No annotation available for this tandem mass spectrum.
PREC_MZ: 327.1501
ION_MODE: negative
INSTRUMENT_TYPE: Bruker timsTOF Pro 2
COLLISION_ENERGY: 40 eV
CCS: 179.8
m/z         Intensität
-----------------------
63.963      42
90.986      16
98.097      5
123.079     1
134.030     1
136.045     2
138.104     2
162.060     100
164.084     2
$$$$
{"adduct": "[M-H]-", "neutral_mass": "328.1569", "precursor_ion": "C14H23N4O3S-", "fragments": "162.060 C6H12NO2S-; 98.097 C6H12N-; 90.986 C2H3O2S-; 63.963 O2S-", "formula": "C14H24N4O3S", "rdbe": "5", "groups": "urea; pyrazole", "smiles": "CC1CN(C(=O)Nc2cn(C)nc2C(C)C)CCS(=O)(=O)C1"}
